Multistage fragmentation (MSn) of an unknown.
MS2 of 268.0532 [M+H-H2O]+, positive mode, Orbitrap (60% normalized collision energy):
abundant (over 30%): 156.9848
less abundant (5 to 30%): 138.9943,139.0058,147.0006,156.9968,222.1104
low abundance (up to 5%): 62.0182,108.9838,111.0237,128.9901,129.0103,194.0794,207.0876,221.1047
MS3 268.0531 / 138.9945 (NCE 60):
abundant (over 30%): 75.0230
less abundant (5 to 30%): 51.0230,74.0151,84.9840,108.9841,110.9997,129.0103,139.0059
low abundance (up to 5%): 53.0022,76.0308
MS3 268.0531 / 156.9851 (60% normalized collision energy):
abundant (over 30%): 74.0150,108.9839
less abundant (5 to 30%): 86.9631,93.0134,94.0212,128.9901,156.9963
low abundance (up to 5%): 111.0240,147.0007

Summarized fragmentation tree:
C13H12ClFNO2+, minus C6H8FNO gives C7H4ClO+
C13H12ClFNO2+, minus C6H9NO gives C7H3ClFO+
Formula: C13H13ClFNO3
Smiles: O=C(O)C1CCCN(C(=O)c2c(F)cccc2Cl)C1
Name: 1-(2-chloro-6-fluorobenzoyl)piperidine-3-carboxylic acid
